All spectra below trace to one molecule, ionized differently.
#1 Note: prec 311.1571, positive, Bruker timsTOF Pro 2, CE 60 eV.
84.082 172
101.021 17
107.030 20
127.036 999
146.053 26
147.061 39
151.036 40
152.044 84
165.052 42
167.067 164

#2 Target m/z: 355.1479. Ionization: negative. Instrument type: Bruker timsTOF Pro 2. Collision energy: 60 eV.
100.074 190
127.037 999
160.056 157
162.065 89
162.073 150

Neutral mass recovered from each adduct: 310.1498 from 311.1571 as [M+H]+, 310.1497 from 355.1479 as [M+HCOO]-.
formula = C16H20F2N2O2
fragments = from the [M+H]+ precursor, 167.067 C10H9F2+, 165.052 C10H7F2+, 152.044 C9H6F2+, 127.036 C7H5F2+, 84.082 C5H10N+
smiles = O=C(NC1CCCc2c(F)cc(F)cc21)NC1CCCC1O
